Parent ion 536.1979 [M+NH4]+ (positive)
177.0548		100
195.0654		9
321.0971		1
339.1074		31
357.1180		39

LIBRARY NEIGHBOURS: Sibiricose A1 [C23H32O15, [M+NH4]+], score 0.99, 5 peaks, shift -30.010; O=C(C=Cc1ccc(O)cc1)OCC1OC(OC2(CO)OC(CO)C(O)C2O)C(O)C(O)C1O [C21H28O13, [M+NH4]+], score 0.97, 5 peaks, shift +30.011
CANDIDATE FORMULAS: C22H30O14 (+1.0 ppm), C24H27FN4O6S (+1.0 ppm), C21H32Cl2N6O3S (+1.4 ppm), C19H22F4N8O5 (-1.6 ppm), C21H34ClF3N2O3S2 (-2.1 ppm); 245 CHNOPSFCl formulas within 5 ppm
FORMULA: C22H30O14
CLASS: Cinnamic acids and derivatives / Hydroxycinnamic acids and derivatives
NP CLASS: Shikimates and Phenylpropanoids; Phenylpropanoids (C6-C3); Cinnamic acids and derivatives
SMILES: COc1cc(C=CC(=O)OCC2OC(OC3(CO)OC(CO)C(O)C3O)C(O)C(O)C2O)ccc1O
NAME: Arillatose B
REPORTED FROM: Beta vulgaris
INSTRUMENT: Orbitrap ID-X
COLLISION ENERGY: 15% (normalized)
